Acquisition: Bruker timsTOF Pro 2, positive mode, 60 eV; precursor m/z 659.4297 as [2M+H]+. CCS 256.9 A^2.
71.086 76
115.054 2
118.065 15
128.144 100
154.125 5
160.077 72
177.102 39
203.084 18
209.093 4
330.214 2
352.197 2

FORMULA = C19H27N3O2
PRECURSOR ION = C38H55N6O4+
SMILES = CC(C)C(C)N(C(=O)NCC1CC(=O)Nc2ccccc21)C1CC1
